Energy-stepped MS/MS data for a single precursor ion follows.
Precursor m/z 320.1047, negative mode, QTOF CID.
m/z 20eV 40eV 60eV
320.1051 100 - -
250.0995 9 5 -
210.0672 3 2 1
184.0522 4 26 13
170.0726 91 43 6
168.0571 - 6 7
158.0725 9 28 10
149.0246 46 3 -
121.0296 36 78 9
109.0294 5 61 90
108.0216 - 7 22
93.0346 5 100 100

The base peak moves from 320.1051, C18H14N3O3-, at the lowest energy to 93.0346, C6H5O-, at the highest.
1. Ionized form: [M-H]-
2. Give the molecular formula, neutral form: C18H15N3O3
3. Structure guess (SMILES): O=C(Nc1cc(-c2ccccc2)n[nH]1)C1COc2ccccc2O1
